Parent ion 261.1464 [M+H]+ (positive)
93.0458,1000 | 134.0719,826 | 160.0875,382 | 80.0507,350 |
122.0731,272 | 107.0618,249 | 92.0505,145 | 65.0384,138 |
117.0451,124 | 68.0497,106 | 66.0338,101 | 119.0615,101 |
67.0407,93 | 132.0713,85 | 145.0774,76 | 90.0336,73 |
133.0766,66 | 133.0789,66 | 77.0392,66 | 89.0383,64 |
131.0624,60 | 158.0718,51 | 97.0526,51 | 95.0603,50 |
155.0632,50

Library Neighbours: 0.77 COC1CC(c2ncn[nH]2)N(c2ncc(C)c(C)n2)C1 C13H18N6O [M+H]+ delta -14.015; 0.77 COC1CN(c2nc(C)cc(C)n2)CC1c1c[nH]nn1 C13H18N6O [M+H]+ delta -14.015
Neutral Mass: 260.1386
Candidate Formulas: C12H16N6O (+2.2 ppm), C11H20F4O2 (-3.1 ppm), C11H21ClN4O (-4.9 ppm), C16H20O3 (-8.2 ppm); 14 CHNOPSFCl formulas within 10 ppm
Formula: C12H16N6O
Fragments: 160.0875 C9H10N3+; 134.0719 C7H8N3+; 122.0731 C6H8N3+; 93.0458 C5H5N2+; 80.0507 C5H6N+
Rdbe: 8
Smiles: C1(c2c[nH]nn2)CN(c2nccc(C)n2)CC1OC
Instrument: Bruker timsTOF Pro 2
Collision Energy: 60 eV
Ccs: 159.4
